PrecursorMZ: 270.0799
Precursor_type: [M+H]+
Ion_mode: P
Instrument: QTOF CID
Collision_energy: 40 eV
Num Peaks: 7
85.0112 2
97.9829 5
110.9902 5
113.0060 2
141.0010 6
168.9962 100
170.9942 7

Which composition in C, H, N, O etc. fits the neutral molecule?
C12H15NO4S
Molecular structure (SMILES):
COC(=O)c1ccc(C(=O)NC2CCOC2C)s1
